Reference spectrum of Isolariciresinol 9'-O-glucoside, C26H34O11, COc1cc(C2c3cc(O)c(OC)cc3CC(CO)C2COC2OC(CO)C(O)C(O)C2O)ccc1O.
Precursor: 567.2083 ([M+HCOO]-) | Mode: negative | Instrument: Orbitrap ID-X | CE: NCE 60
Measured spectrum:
59.0137:100[C2H3O2-] 71.0138:45[C3H3O2-] 344.1245:36[C19H20O6-] 109.0295:21[C6H5O2-] 313.1066:20[C18H17O5-] 101.0244:19[C4H5O3-] 85.0294:19[C4H5O2-] 241.0499:14[C14H9O4-]
